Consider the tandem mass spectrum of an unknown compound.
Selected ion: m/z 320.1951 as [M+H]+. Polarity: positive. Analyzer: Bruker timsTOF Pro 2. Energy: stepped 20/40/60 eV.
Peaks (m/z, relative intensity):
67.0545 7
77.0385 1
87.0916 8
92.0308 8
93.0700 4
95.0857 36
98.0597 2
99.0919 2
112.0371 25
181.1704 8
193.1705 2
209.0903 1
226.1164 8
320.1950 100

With [M+H]+ as the ion type, we get M = 320.1951 - 1.0073 = 319.1878.
Accurate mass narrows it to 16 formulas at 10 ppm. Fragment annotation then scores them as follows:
C15H24F3N3O +2.1 ppm, 100%
C11H26N7O2P -2.3 ppm, 93%
C13H21N9O +2.9 ppm, 93%
C12H25N5O5 +7.1 ppm, 92%
C14H26FN3O4 -9.1 ppm, 84%
m/z 92.0308 is explained by C15H24F3N3O as C3H4F2N+; no subformula of C13H21N9O matches it.
Best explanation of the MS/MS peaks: C15H24F3N3O (+2.1 ppm, RDBE 4).
Subformula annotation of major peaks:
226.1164 C8H15F3N3O+, loss of C7H10
181.1704 C11H21N2+, loss of C4H4F3NO
112.0371 C3H5F3N+, loss of C12H20N2O
95.0857 C7H11+, loss of C8H14F3N3O
93.0700 C7H9+, loss of C8H16F3N3O
92.0308 C3H4F2N+, loss of C12H21FN2O
87.0916 C4H11N2+, loss of C11H14F3NO
67.0545 C5H7+, loss of C10H18F3N3O
Substructure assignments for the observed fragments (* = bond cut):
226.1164 *N1CCN(C(=O)CNCC(F)(F)F)CC1
181.1704 *N1CCN(C2CC3CCC2C3)CC1
112.0371 *CNCC(F)(F)F
95.0857 *C1CC2CCC1C2
These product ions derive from C1CC2CC1CC2N1CCN(C(=O)CNCC(F)(F)F)CC1, molecular formula C15H24F3N3O.
